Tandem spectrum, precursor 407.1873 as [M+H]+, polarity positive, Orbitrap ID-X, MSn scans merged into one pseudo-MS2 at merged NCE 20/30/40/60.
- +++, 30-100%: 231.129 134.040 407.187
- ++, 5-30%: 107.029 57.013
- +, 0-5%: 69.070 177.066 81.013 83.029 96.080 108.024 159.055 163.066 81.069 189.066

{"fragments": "231.129 C14H16FN2+, 134.040 C8H5FN+, 107.029 C7H4F+", "formula": "C23H23FN4O2", "smiles": "COc1ccc2c(=O)n(CC3CCN(Cc4ccc(C#N)cc4F)CC3)cnc2c1"}
